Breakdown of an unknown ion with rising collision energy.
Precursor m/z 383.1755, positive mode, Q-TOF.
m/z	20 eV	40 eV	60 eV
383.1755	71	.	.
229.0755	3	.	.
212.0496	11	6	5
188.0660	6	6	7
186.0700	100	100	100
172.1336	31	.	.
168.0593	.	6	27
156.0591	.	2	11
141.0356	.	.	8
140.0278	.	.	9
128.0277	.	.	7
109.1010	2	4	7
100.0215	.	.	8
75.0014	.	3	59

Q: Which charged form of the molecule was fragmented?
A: [M+H]+
Q: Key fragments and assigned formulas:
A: 186.0700 C7H12N3OS+, 172.1336 C9H18NO2+, 168.0593 C7H10N3S+, 156.0591 C6H10N3S+
Q: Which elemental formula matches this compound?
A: C17H26N4O4S
Q: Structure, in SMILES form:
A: CC(NC(=O)Nc1nnc(C2CCOCC2)s1)C1CC(C(=O)O)C1(C)C
